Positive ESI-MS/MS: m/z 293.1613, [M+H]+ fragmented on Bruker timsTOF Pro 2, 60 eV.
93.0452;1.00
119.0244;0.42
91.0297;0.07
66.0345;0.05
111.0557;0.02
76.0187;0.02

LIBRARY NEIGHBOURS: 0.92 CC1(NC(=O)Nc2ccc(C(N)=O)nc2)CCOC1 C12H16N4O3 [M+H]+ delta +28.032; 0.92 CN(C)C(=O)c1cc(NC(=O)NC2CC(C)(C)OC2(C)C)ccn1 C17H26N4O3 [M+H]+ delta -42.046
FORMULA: C14H20N4O3
FRAGMENTS: 119.0244 C6H3N2O+, 93.0452 C5H5N2+, 91.0297 C5H3N2+
SMILES: CN(C)C(=O)c1cc(NC(=O)NCC2CCCO2)ccn1
